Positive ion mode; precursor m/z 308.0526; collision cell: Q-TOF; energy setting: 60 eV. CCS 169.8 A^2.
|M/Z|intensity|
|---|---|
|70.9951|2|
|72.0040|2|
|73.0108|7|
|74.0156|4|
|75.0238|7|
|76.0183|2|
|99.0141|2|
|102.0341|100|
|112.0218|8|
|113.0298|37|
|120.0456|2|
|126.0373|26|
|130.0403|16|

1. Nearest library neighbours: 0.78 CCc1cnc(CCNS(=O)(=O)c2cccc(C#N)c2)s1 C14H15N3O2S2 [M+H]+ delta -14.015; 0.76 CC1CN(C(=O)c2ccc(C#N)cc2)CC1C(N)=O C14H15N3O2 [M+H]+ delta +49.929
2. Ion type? [M+H]+
3. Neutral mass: 307.0449
4. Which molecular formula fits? C13H13N3O2S2
5. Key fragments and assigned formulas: 126.0373 C6H8NS+, 113.0298 C5H7NS+, 112.0218 C5H6NS+, 102.0341 C7H4N+, 75.0238 C6H3+, 74.0156 C6H2+
6. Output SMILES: Cc1csc(CCNS(=O)(=O)c2cccc(C#N)c2)n1
